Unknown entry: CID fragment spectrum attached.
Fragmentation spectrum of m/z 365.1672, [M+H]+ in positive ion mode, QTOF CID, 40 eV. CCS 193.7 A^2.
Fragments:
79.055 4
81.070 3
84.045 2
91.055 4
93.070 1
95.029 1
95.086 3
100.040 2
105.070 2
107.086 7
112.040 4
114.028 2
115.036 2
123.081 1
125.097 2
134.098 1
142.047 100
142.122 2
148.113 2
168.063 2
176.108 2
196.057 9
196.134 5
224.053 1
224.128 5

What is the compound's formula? C19H22F2N2O3. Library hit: 1-(3,5-difluorophenyl)-4-[3-(oxan-4-yl)azetidine-1-carbonyl]pyrrolidin-2-one. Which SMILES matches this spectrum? O=C(C1CC(=O)N(c2cc(F)cc(F)c2)C1)N1CC(C2CCOCC2)C1.
